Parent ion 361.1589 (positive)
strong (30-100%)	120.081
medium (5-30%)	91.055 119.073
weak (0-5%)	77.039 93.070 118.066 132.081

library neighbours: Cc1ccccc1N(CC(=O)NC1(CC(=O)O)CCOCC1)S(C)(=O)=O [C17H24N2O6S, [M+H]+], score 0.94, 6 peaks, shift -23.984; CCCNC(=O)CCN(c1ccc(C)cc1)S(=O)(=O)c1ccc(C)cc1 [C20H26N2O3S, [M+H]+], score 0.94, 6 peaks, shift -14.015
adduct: [M+H]+
neutral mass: 360.1508
formula: C19H24N2O3S
diagnostic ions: 77.039 = phenyl
groups: amide; aniline nitrogen; sulfonamide; benzene ring
name: 3-[N-(4-methylphenyl)benzenesulfonamido]-N-propylpropanamide
smiles: CCCNC(=O)CCN(c1ccc(C)cc1)S(=O)(=O)c1ccccc1
instrument: Bruker timsTOF Pro 2
collision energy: 60 eV
ccs: 185.5
